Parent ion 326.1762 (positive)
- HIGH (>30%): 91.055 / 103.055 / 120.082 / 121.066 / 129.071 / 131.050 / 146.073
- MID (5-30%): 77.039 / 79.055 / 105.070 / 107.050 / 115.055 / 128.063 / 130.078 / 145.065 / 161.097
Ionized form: [M+H]+. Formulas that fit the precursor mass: C15H26F3NOS (+0.6 ppm), C20H23NO3 (+3.5 ppm), C10H21F6N5 (-3.7 ppm), C12H27N3O5S (+5.5 ppm), C15H29F2NS2 (-6.2 ppm); 28 CHNOPSFCl formulas within 10 ppm. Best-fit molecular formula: C20H23NO3. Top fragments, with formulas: 131.050 C9H7O+; 121.066 C8H9O+; 91.055 C7H7+. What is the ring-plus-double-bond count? 10. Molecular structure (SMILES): COc1cccc2c1CCC(NC(Cc1ccccc1)C(=O)O)C2. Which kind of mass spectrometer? Bruker timsTOF Pro 2. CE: 60 eV. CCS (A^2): 246.2.
